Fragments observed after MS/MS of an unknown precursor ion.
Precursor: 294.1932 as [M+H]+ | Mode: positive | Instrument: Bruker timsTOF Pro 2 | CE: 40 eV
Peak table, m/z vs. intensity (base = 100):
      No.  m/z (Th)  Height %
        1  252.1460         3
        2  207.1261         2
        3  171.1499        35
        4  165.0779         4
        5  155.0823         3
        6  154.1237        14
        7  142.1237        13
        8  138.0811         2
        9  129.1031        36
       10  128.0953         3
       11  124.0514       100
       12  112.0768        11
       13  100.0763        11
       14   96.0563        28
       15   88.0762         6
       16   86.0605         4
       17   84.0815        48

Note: [M+H]+ assumed; M = 294.1932 - 1.0073 = 293.1859 Da.
9 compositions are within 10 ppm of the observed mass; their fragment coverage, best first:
C11H24FN5O3 -1.3 ppm, 99%
C14H23N5O2 +2.6 ppm, 99%
C12H28N3O3P -3.1 ppm, 90%
C9H24ClN9 +5.5 ppm, 67%
C11H27N5O2S -8.9 ppm, 58%
Fragment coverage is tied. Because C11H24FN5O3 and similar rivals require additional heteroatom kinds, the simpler C14H23N5O2 is chosen (+2.6 ppm; RDBE 6).
Diagnostic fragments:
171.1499 C9H19N2O+, loss of C5H5N3O
154.1237 C9H16NO+, loss of C5H8N4O
142.1237 C8H16NO+, loss of C6H8N4O
129.1031 C6H13N2O+, loss of C8H11N3O
124.0514 C5H6N3O+, loss of C9H18N2O
96.0563 C4H6N3+, loss of C10H18N2O2
84.0815 C5H10N+, loss of C9H14N4O2
Parts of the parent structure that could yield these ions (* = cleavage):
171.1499 *N1CC(C)C(N2CCOCC2)C1
154.1237 *CC(C)C(C*)N1CCOCC1
124.0514 *C(=O)Cc1nc(C)n[nH]1
96.0563 *Cc1nc(C)n[nH]1
Conclusion: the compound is Cc1n[nH]c(CC(=O)N2CC(C)C(N3CCOCC3)C2)n1, formula C14H23N5O2.
